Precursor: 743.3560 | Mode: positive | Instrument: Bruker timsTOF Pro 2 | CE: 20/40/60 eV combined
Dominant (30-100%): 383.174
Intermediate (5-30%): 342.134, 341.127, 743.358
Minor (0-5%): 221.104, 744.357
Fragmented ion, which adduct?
[2M+Na]+
What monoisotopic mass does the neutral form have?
360.1838
Neutral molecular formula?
C23H24N2O2
Which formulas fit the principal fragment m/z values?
383.174 C23H24N2NaO2+, 342.134 C20H19N2NaO2+, 341.127 C20H18N2NaO2+
Notes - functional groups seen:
amide; benzene ring; indole; piperidine
Write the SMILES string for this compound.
c1(C2CCN(C(=O)c3ccccc3OCC=C)CC2)c[nH]c2ccccc12
Putative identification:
3-{1-[2-(prop-2-en-1-yloxy)benzoyl]piperidin-4-yl}-1H-indole
